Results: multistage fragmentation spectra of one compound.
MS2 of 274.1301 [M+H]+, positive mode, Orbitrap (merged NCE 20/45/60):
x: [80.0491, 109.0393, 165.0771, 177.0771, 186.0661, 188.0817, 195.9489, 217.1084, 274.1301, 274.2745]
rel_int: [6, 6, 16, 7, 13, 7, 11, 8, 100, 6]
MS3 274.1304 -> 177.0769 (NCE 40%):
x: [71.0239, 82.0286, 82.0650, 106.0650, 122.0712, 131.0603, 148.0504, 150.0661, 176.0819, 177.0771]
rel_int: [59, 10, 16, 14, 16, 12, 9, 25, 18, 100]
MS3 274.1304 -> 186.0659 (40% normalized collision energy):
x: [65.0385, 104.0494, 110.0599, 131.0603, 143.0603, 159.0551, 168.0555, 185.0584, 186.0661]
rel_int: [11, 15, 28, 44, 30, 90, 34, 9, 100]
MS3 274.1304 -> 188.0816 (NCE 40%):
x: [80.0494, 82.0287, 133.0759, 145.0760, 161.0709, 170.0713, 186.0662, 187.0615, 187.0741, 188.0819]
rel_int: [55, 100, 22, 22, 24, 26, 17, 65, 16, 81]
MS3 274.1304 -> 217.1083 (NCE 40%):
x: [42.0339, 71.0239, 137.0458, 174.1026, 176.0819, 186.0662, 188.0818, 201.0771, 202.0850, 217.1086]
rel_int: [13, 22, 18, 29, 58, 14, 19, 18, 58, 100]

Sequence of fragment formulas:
C13H16N5O2+ -(C5H7NO)-> C8H9N4O+
C13H16N5O2+ -(C3H8N2O)-> C10H8N3O+
C13H16N5O2+ -(C3H6N2O)-> C10H10N3O+
C13H16N5O2+ -(C2H3NO)-> C11H13N4O+
FORMULA: C13H15N5O2
SMILES: Cc1noc2ncnc(N3CCC4(CNC(=O)C4)C3)c12
